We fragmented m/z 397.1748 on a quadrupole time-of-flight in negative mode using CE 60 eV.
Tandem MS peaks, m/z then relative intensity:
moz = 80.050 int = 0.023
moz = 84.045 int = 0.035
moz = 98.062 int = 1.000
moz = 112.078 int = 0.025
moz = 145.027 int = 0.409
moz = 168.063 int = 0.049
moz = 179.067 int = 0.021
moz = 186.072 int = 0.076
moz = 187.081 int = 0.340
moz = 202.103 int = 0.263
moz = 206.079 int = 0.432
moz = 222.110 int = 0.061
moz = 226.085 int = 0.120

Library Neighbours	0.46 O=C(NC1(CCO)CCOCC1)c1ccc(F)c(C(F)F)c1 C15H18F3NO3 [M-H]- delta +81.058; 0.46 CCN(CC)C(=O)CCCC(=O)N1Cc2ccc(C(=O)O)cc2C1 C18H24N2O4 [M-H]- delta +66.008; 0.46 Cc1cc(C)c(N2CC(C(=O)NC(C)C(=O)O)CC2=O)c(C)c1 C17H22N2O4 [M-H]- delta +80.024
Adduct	[M-H]-
Neutral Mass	398.1817
Formula	C20H25F3N2O3
Groups	carboxylic acid, amide, tertiary amine, benzene ring, piperidine, trifluoromethyl
Smiles	CN1CCCC(CNC(=O)C2(C(=O)O)CCC2)C1c1ccc(C(F)(F)F)cc1
Name	1-[({1-methyl-2-[4-(trifluoromethyl)phenyl]piperidin-3-yl}methyl)carbamoyl]cyclobutane-1-carboxylic acid
